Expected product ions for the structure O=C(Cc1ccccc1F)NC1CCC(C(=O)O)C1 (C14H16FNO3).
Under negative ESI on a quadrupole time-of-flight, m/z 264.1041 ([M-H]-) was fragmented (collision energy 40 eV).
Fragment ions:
strong (>30%): 128.072 [C6H10NO2-]
medium (5-30%): 109.046 [C7H6F-] 110.061 [C6H8NO-]
